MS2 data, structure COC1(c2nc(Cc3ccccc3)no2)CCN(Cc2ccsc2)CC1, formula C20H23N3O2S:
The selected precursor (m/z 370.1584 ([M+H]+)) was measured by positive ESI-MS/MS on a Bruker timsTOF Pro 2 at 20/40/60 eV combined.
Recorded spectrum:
abundant [over 30%]: 97.011 [C5H5S+]	370.158 [C20H24N3O2S+]
less abundant [5 to 30%]: 210.096 [C11H16NOS+]	338.133 [C19H20N3OS+]
low abundance [up to 5%]: 91.055 [C7H7+]	240.114 [C14H14N3O+]
